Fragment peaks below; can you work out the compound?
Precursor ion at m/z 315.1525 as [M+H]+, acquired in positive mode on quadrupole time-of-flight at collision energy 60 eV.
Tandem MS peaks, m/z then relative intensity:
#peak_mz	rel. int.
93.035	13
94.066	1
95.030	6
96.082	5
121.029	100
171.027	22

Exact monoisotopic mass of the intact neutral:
314.1442
The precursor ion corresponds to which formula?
C15H21F2N2O3+
Annotate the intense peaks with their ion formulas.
171.027 C8H5F2O2+, 96.082 C6H10N+
What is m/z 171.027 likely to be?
C8H5F2O2+
Name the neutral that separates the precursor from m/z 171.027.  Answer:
C7H16N2O
What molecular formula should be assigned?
C15H20F2N2O3
Calc. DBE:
6
What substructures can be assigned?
amide, methoxy, tertiary amine, benzene ring, pyrrolidine
Structure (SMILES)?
COCCN1CCC(NC(=O)c2ccc(OC(F)F)cc2)C1
